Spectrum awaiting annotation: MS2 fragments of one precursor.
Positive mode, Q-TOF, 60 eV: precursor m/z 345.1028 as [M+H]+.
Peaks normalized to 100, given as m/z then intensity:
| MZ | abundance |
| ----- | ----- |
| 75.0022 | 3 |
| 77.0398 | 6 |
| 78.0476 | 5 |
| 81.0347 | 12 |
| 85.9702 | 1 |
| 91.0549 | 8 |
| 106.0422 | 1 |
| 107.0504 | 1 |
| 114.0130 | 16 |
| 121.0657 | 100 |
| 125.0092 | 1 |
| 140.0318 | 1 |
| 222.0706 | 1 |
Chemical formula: C16H16N4O3S. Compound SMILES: c1ccc(CNC(=O)Nc2nnc(Cc3ccc(OC)cc3)s2)o1.
